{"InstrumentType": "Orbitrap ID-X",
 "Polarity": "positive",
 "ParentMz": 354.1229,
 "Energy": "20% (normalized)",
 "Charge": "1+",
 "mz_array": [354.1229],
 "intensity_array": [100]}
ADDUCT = [M+H]+
CANDIDATE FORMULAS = C17H16ClN7 (+0.1 ppm), C12H21F2N5OS2 (+0.2 ppm), C13H21ClFN3O5 (+0.7 ppm), C16H26Cl2FNS (+2.6 ppm); 40 CHNOPSFCl formulas within 5 ppm
FORMULA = C17H16ClN7
SMILES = Cc1cc(C)n(-c2nc(Nc3ccc(Cl)cc3)c3ncn(C)c3n2)n1
